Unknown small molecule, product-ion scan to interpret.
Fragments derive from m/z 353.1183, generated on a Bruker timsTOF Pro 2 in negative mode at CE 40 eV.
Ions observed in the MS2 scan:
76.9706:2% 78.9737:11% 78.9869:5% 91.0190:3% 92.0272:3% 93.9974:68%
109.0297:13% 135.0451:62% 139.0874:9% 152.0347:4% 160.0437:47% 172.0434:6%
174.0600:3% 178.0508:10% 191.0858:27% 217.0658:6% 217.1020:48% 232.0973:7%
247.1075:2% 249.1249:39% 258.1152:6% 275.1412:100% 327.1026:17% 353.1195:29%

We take [M-H]-, so the intact neutral weighs 353.1183 + 1.0073 = 354.1256 Da.
Filtering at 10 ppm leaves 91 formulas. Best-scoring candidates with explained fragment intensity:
C15H20FN4O3P -0.4 ppm, 100%
C16H22N2O5S +1.8 ppm, 100%
C14H24F2N2O2S2 +2.4 ppm, 100%
C11H23ClN6O3S +4.2 ppm, 100%
Result: C16H22N2O5S (+1.8 ppm, RDBE 7). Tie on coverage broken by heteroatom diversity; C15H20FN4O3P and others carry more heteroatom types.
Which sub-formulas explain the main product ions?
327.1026 C14H19N2O5S-, loss of acetylene (C2H2)
275.1412 C15H19N2O3-, loss of CH2O2S
249.1249 C13H17N2O3-, loss of C3H4O2S
191.0858 C7H15N2O2S-, loss of C9H6O3
160.0437 C6H10NO2S-, loss of C10H11NO3
135.0451 C8H7O2-, loss of C8H14N2O3S
93.9974 CH4NO2S-, loss of C15H17NO3
Structure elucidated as O=C(NCC1CCCC1NS(C)(=O)=O)c1cccc2c1OCCO2; its formula is C16H22N2O5S.
